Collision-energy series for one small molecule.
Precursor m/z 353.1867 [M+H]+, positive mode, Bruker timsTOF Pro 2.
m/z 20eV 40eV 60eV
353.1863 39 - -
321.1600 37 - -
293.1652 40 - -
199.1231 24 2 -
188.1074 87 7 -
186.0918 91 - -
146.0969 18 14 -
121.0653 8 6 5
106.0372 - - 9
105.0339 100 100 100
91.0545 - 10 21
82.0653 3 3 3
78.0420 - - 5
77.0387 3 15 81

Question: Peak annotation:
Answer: 321.1600 C20H21N2O2+, 293.1652 C19H21N2O+, 199.1231 C13H15N2+, 188.1074 C12H14NO+, 186.0918 C12H12NO+, 146.0969 C10H12N+, 105.0339 C7H5O+, 91.0545 C7H7+
Question: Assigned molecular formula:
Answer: C21H24N2O3
Question: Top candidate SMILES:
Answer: COC(C(=O)NC1CCN(C(=O)c2ccccc2)CC1)c1ccccc1
